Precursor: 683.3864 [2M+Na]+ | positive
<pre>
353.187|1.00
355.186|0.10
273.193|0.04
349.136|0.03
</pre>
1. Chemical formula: C16H30N2O3S
2. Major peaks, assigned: 273.193 C15H26N2NaO+
3. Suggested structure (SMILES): CCC1CCCCC1NC(=O)NC1CCC(S(C)(=O)=O)CC1
4. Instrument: Bruker timsTOF Pro 2
5. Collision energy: 20/40/60 eV combined
6. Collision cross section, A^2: 256.8
